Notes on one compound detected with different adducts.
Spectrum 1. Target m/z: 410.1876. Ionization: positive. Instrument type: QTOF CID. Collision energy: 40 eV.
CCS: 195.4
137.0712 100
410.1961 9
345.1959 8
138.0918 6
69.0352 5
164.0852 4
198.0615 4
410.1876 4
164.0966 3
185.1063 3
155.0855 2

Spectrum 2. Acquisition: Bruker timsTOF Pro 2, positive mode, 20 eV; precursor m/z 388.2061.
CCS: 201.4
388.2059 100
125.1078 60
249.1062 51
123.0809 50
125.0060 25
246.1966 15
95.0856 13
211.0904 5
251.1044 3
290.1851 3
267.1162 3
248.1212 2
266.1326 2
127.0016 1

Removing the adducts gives 387.1984 from 410.1876 as [M+Na]+; 387.1988 from 388.2061 as [M+H]+.
formula	C21H29N3O2S
fragments	from the [M+Na]+ precursor, 185.1063 C12H13N2+; 138.0918 C8H12NO+; 137.0712 C7H9N2O+; 69.0352 C4H5O+
smiles	Cc1ccc(C(=O)N2CCN(C3CN(C(=O)C45CCCCC4C5)C3)CC2)s1
